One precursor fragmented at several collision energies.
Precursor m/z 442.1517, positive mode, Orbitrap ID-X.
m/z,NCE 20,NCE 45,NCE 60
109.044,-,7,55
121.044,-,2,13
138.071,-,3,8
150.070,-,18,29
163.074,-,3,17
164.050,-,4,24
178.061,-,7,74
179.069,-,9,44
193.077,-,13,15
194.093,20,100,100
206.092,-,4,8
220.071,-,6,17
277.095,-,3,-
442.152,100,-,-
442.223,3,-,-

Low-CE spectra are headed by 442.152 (C21H21FN5O5+); high-CE spectra are headed by 194.093 (C9H12N3O2+).
Adduct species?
[M+H]+
Identify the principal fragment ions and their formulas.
220.071 C10H10N3O3+; 194.093 C9H12N3O2+; 193.077 C10H10FN2O+; 179.069 C8H9N3O2+; 178.061 C8H8N3O2+; 164.050 C9H7FNO+; 163.074 C8H9N3O+; 150.070 C9H9FN+
MolecularFormula:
C21H20FN5O5
Structure, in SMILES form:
COc1cc2nc(NC(=O)CN3C(=O)NC(C)(c4ccc(F)cc4)C3=O)[nH]c2cc1OC
